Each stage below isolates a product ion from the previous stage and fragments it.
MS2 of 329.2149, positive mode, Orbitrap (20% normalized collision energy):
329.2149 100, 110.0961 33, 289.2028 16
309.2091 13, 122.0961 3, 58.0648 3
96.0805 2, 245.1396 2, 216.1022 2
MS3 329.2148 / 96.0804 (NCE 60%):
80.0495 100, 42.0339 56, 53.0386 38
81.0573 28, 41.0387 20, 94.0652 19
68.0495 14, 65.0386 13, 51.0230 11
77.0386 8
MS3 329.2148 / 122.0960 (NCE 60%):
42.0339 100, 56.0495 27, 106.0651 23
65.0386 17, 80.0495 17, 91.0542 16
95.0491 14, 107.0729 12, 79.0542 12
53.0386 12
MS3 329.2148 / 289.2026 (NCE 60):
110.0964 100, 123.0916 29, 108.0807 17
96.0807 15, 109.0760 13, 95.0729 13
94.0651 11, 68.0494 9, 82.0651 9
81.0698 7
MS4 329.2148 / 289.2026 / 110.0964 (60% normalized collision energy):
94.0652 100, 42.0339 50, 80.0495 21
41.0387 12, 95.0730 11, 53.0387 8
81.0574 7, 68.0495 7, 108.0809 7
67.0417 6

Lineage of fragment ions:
C16H27F2N4O+, minus C10H17F2N3O gives C6H10N+
C16H27F2N4O+, minus C8H15F2N3O gives C8H12N+
C16H27F2N4O+, minus F2H2 gives C16H25N4O+, minus C9H13N3O gives C7H12N+
Adduct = [M+H]+
Formula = C16H26F2N4O
Smiles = N1(C)CCC(CCNC(=O)Cc2c(C)nn(C(F)F)c2C)CC1
